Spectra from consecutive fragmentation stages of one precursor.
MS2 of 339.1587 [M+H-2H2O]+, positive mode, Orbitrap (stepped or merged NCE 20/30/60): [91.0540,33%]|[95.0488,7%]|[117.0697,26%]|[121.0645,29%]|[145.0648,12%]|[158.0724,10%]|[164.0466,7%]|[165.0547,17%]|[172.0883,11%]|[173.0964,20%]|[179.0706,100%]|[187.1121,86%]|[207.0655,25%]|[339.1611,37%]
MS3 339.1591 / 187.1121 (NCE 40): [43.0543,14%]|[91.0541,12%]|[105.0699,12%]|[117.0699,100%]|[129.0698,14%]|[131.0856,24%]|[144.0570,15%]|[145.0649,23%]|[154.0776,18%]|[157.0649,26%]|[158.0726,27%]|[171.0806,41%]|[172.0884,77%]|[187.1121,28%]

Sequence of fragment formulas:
C21H23O4+, minus C8H8O3 gives C13H15O+
Formula: C21H26O6
Class: Stilbenes
Smiles: C1Oc2cc(CCc3ccc(OCC(O)C(C)(C)O)cc3)cc(OC)c2O1
